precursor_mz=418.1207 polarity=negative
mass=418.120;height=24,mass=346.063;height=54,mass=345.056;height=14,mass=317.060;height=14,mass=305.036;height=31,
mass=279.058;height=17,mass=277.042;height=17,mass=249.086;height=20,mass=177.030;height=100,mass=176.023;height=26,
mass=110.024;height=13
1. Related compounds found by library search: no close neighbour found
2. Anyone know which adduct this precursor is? [M-H]-
3. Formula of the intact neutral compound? C20H19F2N3O5
4. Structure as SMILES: C(NC(=O)c1cn2c(c(O)c1=O)C(=O)N1C(C)CCOC1C2)c1ccc(F)cc1F
5. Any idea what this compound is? Dolutegravir
6. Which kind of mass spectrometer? Orbitrap ID-X
7. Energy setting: NCE 45%
